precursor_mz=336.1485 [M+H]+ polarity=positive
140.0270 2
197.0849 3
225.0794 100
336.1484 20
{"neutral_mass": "335.1401", "formula": "C17H22ClN3O2", "smiles": "CN(C(=O)C1CCCC1N)C1CCN(c2ccccc2Cl)C1=O", "instrument": "Bruker timsTOF Pro 2", "collision_energy": "20 eV", "ccs": "177.3"}
